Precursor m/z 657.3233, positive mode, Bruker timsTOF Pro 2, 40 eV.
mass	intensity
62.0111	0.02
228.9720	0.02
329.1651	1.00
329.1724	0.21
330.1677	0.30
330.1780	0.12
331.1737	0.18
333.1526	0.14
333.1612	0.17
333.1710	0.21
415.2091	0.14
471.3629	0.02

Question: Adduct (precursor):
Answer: [2M+H]+
Question: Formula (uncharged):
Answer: C19H21FN2O2
Question: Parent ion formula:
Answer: C38H43F2N4O4+
Question: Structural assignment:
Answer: COc1ccccc1CC1CCN(C(=O)c2cncc(F)c2)CC1
Question: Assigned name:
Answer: 3-fluoro-5-{4-[(2-methoxyphenyl)methyl]piperidine-1-carbonyl}pyridine
